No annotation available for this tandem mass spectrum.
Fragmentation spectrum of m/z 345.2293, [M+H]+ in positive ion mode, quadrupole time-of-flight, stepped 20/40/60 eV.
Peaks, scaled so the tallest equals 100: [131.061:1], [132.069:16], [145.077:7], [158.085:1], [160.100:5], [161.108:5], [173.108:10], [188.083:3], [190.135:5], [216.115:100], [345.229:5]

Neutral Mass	344.2212
Precursor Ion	C19H29N4O2+
Formula	C19H28N4O2
Groups	urea; benzene ring; imidazole
Smiles	CCC(NC(=O)NCCc1nc2ccccc2n1CC)C1CCCO1
Name	3-[2-(1-ethyl-1H-1,3-benzodiazol-2-yl)ethyl]-1-[1-(oxolan-2-yl)propyl]urea
